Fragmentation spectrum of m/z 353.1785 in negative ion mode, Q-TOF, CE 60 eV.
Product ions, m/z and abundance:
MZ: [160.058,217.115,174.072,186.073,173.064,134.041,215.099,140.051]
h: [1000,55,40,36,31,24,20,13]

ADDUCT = [M-H]-
NEUTRAL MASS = 354.1856
CANDIDATE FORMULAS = C12H25ClF2N8 (-0.3 ppm), C20H23FN4O (+0.5 ppm), C20H31FS2 (+1.8 ppm); 46 CHNOPSFCl formulas within 10 ppm
FORMULA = C20H23FN4O
PRECURSOR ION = C20H22FN4O-
FRAGMENTS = 217.115 C13H14FN2-, 186.073 C12H9FN-, 174.072 C11H9FN-, 173.064 C11H8FN-, 160.058 C10H7FN-
SMILES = Cc1nn(C)cc1CC(=O)N1CCC(c2c[nH]c3ccc(F)cc23)CC1
NAME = 2-(1,3-dimethyl-1H-pyrazol-4-yl)-1-[4-(5-fluoro-1H-indol-3-yl)piperidin-1-yl]ethan-1-one
